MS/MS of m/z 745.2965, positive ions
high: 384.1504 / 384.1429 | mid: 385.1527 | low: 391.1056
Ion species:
[2M+Na]+
Assigned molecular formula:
C20H19N5O2
Which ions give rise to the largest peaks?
384.1429 C20H19N5NaO2+
Instrument:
Bruker timsTOF Pro 2
Energy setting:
20 eV
Collision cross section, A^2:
283.7
